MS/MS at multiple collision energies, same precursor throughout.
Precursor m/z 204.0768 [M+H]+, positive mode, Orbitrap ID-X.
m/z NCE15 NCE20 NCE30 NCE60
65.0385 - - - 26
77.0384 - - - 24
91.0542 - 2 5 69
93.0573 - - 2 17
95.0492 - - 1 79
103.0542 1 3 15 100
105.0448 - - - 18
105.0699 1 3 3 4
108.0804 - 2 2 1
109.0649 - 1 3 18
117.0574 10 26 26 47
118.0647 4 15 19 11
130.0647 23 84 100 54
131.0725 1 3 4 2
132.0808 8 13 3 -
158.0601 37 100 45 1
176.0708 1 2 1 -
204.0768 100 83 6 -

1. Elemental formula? C10H9N3O2
2. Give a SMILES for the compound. Cc1cccc(-n2cc(C(=O)O)nn2)c1
3. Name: 1-(3-methylphenyl)-1H-1,2,3-triazole-4-carboxylic acid
